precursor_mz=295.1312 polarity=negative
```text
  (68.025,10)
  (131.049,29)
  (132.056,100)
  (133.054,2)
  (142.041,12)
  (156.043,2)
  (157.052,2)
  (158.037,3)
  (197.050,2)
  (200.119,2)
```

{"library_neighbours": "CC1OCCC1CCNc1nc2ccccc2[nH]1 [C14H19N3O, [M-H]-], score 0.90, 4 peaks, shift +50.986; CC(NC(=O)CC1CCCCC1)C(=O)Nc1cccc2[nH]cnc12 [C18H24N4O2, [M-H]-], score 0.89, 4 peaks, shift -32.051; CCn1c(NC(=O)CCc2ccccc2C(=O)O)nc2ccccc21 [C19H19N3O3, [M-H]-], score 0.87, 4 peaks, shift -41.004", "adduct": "[M-H]-", "candidate_formulas": "C15H16N6O (-0.3 ppm), C13H25ClO5 (-1.9 ppm), C20H18F2 (+2.8 ppm); 29 CHNOPSFCl formulas within 10 ppm", "formula": "C15H16N6O", "precursor_ion": "C15H15N6O-", "fragments": "142.041 C8H4N3-, 132.056 C7H6N3-, 68.025 C2H2N3-", "smiles": "O=C(Nc1nc2ccccc2n1C1CCCC1)c1c[nH]nn1", "instrument": "Bruker timsTOF Pro 2", "collision_energy": "60 eV", "ccs": "174.9"}
